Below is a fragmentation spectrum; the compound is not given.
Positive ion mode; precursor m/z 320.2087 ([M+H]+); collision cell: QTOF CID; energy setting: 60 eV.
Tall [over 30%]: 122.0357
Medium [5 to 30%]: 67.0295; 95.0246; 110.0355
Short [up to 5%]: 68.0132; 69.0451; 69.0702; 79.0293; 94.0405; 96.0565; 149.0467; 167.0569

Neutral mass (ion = [M+H]+): 320.2087 - 1.0073 = 319.2014 Da.
Of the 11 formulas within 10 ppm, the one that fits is C16H25N5O2 (+1.9 ppm, RDBE 7).
How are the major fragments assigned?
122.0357 C5H4N3O+, loss of C11H22N2O
110.0355 C4H4N3O+, loss of C12H22N2O
95.0246 C4H3N2O+, loss of C12H23N3O
94.0405 C4H4N3+, loss of C12H22N2O2
79.0293 C4H3N2+, loss of C12H23N3O2
67.0295 C3H3N2+, loss of C13H23N3O2
Fragment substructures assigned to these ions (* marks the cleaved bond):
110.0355 *C(=O)Nc1cnn(*)c1
94.0405 *Cn1cc(N*)cn1
79.0293 *Cn1cc(*)cn1
67.0295 *c1cnn(*)c1
Correct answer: CN(C(=O)Nc1cnn(CC(=O)NC2CCCC2)c1)C1CCC1 with formula C16H25N5O2
Isomers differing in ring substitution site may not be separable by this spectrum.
